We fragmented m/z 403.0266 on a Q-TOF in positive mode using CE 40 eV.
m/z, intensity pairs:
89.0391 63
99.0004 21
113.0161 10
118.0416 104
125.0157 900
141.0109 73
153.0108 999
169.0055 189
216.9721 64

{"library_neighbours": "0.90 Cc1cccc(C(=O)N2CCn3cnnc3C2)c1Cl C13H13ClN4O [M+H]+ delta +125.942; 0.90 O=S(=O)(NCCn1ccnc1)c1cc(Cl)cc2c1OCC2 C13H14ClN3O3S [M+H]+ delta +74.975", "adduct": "[M+H]+", "neutral_mass": "402.0190", "formula": "C17H11ClN4O4S", "fragments": "216.9721 C8H6ClO3S+, 153.0108 C8H6ClO+, 141.0109 C7H6ClO+, 125.0157 C7H6Cl+, 89.0391 C7H5+", "smiles": "N#Cc1cccc(-c2nnc(NS(=O)(=O)c3cc(Cl)cc4c3OCC4)o2)c1", "name": "5-chloro-N-[5-(3-cyanophenyl)-1,3,4-oxadiazol-2-yl]-2,3-dihydro-1-benzofuran-7-sulfonamide"}
